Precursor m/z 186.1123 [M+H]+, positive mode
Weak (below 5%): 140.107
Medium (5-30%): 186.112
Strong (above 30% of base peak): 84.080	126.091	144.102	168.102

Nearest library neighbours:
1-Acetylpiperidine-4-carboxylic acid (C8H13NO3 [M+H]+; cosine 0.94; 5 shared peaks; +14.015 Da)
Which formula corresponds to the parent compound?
C9H15NO3
Which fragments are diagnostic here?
84.080 = tetrahydropyridinium (piperidine type)
Predicted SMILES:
CC(=O)N1CCCCC1CC(=O)O
Compound:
1-Acetyl-2-piperidineacetic Acid
Instrument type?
Orbitrap ID-X
Which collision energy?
NCE 20
